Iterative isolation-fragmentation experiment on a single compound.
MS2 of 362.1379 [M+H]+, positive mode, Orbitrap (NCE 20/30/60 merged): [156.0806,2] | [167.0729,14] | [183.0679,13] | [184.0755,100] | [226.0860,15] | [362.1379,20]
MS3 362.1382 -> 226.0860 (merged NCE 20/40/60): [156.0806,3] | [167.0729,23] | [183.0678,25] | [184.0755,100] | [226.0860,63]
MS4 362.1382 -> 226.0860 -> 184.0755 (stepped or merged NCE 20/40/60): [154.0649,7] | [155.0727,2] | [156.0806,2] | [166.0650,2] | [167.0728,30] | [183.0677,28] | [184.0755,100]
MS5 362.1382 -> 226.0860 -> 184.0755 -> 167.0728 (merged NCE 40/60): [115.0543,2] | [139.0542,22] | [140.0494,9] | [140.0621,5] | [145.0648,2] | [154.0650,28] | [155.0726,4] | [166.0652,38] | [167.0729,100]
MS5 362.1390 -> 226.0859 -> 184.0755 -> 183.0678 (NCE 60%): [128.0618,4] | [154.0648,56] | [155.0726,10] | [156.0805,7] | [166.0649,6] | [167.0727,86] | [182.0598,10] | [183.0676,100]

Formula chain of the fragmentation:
C22H20NO4+ -(C8H8O2)-> C14H12NO2+ -(C2H2O)-> C12H10NO+ -(HO)-> C12H9N+
C22H20NO4+ -(C8H8O2)-> C14H12NO2+ -(C2H2O)-> C12H10NO+ -(H)-> C12H9NO+
Formula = C22H19NO4
Class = Benzenoids > Benzene and substituted derivatives > Diphenylmethanes
Smiles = CC(=O)Oc1ccc(C(c2ccc(OC(C)=O)cc2)c2ccccn2)cc1
Name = bisacodyl
